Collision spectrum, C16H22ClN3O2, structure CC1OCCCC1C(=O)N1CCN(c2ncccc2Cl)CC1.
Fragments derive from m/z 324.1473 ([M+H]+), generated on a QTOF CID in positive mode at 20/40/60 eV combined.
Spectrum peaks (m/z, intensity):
mass/charge	I(rel) %
99.0813	13.7
111.9956	4.0
119.0611	2.5
127.0762	3.7
128.0271	2.4
129.0228	2.2
155.0381	53.7
181.0539	2.7
182.0495	4.0
198.0803	70.7
224.0593	8.2
324.1481	100.0
Ion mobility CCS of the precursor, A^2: 174.1
